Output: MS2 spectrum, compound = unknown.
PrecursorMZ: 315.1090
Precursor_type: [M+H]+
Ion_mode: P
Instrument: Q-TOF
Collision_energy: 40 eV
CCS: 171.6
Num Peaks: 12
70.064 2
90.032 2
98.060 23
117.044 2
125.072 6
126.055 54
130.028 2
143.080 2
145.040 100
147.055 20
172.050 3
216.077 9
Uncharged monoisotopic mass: 314.1015. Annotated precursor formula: C15H15N4O4+. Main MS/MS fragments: 145.040 C8H5N2O+; 126.055 C6H8NO2+; 98.060 C5H8NO+. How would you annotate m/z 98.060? C5H8NO+. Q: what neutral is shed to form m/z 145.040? C7H10N2O3. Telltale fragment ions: 70.064 = pyrrolinium (proline/pyrrolidine immonium). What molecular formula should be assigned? C15H14N4O4. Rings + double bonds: 11. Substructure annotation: amide; imide; benzene ring; pyrimidine. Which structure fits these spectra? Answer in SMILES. O=C(NCCN1C(=O)CCC1=O)c1nc2ccccc2c(=O)[nH]1. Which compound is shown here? N-[2-(2,5-dioxopyrrolidin-1-yl)ethyl]-4-oxo-3,4-dihydroquinazoline-2-carboxamide.
